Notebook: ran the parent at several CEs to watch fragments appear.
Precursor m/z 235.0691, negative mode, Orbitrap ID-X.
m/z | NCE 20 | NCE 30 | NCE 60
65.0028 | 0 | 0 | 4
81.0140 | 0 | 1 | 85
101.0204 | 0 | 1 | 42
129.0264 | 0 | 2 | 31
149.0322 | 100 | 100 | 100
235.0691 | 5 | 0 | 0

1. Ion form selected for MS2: [M-H]-
2. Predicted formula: C9H11F3N2O2
3. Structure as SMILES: C(F)(F)(F)c1cc(C)n(CC(C)C(=O)O)n1
